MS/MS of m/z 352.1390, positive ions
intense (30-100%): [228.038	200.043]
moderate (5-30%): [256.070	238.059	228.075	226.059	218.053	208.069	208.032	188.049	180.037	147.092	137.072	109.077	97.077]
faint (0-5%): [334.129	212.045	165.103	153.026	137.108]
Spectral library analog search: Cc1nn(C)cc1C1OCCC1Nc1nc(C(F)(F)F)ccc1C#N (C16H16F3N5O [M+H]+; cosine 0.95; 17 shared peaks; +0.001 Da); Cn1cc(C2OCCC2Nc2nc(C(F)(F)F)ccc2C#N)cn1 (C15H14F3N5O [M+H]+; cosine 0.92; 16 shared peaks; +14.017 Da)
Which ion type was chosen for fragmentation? [M+H]+
Computed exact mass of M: 351.1307
Suggest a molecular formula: C16H16F3N5O
Q: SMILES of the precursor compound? n1(C)ncc(C2OCCC2Nc2nc(C(F)(F)F)ccc2C#N)c1C
Instrument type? Bruker timsTOF Pro 2
Energy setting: 40 eV
Collision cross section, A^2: 176.4
